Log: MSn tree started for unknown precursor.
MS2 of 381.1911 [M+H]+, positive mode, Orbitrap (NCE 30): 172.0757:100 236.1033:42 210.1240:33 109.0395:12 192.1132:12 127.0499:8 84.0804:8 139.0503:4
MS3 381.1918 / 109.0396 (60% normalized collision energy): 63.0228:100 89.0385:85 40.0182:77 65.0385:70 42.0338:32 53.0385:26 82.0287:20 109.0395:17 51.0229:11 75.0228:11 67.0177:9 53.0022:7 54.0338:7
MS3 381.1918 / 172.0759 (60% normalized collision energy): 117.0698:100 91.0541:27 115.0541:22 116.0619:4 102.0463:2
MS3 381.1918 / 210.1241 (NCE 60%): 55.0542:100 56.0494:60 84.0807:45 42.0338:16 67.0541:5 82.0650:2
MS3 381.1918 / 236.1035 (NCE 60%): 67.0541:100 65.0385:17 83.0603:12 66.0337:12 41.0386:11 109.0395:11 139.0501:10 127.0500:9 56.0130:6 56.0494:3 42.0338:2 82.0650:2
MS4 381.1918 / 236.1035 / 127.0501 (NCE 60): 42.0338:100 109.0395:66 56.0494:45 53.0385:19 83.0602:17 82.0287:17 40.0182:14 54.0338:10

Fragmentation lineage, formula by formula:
C21H25N4O3+, minus C16H20N2O2 gives C5H5N2O+
C21H25N4O3+, minus C10H15N3O2 gives C11H10NO+
C21H25N4O3+, minus C11H9NO gives C10H16N3O2+
C21H25N4O3+, minus C10H11N gives C11H14N3O3+, minus C6H7NO gives C5H7N2O2+
Q: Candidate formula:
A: C21H24N4O3
Q: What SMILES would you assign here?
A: Cc1cc(C)c2cc(C(=O)N3CCC(n4ncc(C(=O)O)c4C)CC3)[nH]c2c1
